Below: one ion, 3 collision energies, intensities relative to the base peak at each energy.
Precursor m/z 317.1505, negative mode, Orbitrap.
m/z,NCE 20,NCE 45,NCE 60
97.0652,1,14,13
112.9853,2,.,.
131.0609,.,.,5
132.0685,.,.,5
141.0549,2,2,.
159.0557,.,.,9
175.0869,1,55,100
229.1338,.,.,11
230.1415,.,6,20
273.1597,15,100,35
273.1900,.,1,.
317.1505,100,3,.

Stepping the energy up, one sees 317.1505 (C17H21N2O4-) lose its lead to 175.0869 (C10H11N2O-).
How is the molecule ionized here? [M-H]-. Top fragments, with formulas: 273.1597 C16H21N2O2-, 229.1338 C14H17N2O-, 175.0869 C10H11N2O-, 97.0652 C6H9O-. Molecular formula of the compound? C17H22N2O4. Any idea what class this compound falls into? Indoles and derivatives. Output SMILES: CC(=O)N1CCc2cc(NC(=O)CC(C)(C)CC(=O)O)ccc21.
